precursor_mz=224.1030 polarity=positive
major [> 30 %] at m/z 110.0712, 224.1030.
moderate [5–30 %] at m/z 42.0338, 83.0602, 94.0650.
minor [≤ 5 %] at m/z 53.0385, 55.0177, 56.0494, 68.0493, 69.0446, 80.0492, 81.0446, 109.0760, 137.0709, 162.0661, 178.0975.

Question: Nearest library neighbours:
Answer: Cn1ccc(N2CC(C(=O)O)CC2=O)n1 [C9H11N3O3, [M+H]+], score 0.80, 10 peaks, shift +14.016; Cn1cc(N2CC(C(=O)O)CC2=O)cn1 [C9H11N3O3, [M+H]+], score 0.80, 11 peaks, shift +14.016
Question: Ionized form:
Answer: [M+H]+
Question: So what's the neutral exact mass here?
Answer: 223.0957
Question: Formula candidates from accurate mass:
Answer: C10H13N3O3 (+0.1 ppm), C5H14ClN7O (+4.0 ppm), C7H14FN3O4 (-5.0 ppm); 4 CHNOPSFCl formulas within 5 ppm
Question: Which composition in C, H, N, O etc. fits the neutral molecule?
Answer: C10H13N3O3
Question: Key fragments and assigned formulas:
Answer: 110.0712 C5H8N3+; 83.0602 C4H7N2+; 69.0446 C3H5N2+; 55.0177 C3H3O+; 42.0338 C2H4N+
Question: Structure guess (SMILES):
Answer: Cn1cc(N2CC(C(=O)O)CCC2=O)cn1
Question: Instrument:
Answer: Orbitrap ID-X, MSn scans merged into one pseudo-MS2
Question: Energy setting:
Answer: stepped or merged NCE 20/40/45/60
